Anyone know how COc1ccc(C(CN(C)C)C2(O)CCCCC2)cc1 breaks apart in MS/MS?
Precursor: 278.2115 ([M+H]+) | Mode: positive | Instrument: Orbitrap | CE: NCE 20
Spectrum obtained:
strong (>30%): 58.0650
medium (5-30%): 121.0646 215.1429 260.2004 278.2112
